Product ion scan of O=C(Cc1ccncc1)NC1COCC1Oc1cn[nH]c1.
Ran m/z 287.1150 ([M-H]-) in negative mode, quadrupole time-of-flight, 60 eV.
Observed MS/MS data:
**big peaks, >30%** 82.0174, 92.0506, 118.0289
**mid-size peaks, 5-30%** 90.0349, 108.0432, 109.0410, 117.0474
**small peaks, <5%** 106.0319, 116.0367
CCS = 165.0
